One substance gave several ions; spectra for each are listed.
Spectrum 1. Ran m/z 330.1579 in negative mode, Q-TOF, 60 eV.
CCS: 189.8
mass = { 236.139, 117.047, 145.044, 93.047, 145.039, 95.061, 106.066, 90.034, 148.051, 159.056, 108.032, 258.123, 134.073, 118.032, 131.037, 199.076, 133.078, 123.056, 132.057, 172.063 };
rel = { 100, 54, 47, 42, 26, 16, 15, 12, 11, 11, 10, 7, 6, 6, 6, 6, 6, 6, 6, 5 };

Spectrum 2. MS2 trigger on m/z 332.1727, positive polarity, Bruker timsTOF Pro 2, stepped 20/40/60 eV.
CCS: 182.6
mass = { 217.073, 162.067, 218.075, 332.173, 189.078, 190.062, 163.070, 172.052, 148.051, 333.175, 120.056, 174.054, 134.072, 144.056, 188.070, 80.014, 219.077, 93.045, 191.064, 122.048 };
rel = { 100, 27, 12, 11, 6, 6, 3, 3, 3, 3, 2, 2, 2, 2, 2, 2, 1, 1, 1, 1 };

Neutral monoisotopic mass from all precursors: 331.1652 from 330.1579 as [M-H]-, 331.1654 from 332.1727 as [M+H]+.
Question: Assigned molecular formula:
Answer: C16H21N5O3
Question: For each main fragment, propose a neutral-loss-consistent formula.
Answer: from the [M+H]+ precursor, 217.073 C10H9N4O2+, 189.078 C9H9N4O+, 162.067 C8H8N3O+
Question: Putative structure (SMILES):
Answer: C(C)c1c(C(=O)N2CC(C)OC(C)C2)cnn1-c1ccc(=O)[nH]n1
